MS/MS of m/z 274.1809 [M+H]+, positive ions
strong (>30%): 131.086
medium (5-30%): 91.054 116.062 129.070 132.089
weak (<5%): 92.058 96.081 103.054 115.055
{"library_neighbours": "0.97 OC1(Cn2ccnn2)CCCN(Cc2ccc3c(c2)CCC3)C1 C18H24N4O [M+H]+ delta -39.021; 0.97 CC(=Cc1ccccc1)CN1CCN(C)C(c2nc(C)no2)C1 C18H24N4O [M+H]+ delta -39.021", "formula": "C17H23NO2", "fragments": "131.086 C10H11+, 129.070 C10H9+, 116.062 C9H8+, 115.055 C9H7+, 91.054 C7H7+", "groups": "carboxylic acid, tertiary amine, benzene ring, piperidine", "smiles": "OC(=O)C1(C)CCN(Cc2ccc3c(c2)CCC3)CC1", "instrument": "Bruker timsTOF Pro 2", "collision_energy": "40 eV", "ccs": "170.4"}
